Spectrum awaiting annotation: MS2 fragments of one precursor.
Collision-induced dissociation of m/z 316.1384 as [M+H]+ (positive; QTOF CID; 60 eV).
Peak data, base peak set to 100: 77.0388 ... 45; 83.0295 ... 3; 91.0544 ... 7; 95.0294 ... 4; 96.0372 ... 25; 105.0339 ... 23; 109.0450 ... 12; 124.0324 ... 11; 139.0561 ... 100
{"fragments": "139.0561 C8H8FO+, 96.0372 C6H5F+, 77.0388 C6H5+", "diagnostic_ions": "109.0450 = fluorobenzyl, 91.0544 = benzyl/tropylium, 77.0388 = phenyl", "formula": "C15H22FNO3S", "rdbe": "5", "groups": "methoxy, tertiary amine, benzene ring, aryl fluoride", "smiles": "COc1ccc(CN(C)C2CCCC2S(C)(=O)=O)cc1F"}
